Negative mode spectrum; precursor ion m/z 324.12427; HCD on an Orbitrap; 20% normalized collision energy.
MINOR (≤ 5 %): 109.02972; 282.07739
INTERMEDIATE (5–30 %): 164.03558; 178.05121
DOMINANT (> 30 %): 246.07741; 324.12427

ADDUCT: [M-H]-
CANDIDATE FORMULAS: C19H19NO4 (+0.4 ppm), C12H16F5N5 (-3.2 ppm), C20H15N5 (-3.7 ppm), C14H28ClNOS2 (+4.5 ppm); 20 CHNOPSFCl formulas within 5 ppm
FORMULA: C19H19NO4
PRECURSOR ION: C19H18NO4-
FRAGMENTS: 282.07739 C16H12NO4-; 246.07741 C13H12NO4-; 178.05121 C9H8NO3-; 164.03558 C8H6NO3-
SMILES: c1c(C(=O)NCC(O)(c2ccccc2)C2CC2)ccc2c1OCO2
